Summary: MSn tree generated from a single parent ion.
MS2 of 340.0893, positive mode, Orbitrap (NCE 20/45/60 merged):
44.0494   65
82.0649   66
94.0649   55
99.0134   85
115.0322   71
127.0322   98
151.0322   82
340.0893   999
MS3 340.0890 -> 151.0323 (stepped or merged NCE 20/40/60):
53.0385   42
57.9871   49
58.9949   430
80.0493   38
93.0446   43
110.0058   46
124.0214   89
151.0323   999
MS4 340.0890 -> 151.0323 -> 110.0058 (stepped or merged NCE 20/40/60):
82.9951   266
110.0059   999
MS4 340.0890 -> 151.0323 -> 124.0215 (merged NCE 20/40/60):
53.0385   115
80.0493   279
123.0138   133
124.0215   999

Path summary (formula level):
C13H18N5O2S2+ -(C6H11N3O2S)-> C7H7N2S+ -(C2H3N)-> C5H4NS+
C13H18N5O2S2+ -(C6H11N3O2S)-> C7H7N2S+ -(CHN)-> C6H6NS+
ADDUCT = [M+H]+
FORMULA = C13H17N5O2S2
SMILES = Cn1ccnc1S(=O)(=O)N1CC2CN(c3nccs3)CC2C1
NAME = 2-{5-[(1-methyl-1H-imidazol-2-yl)sulfonyl]-octahydropyrrolo[3,4-c]pyrrol-2-yl}-1,3-thiazole
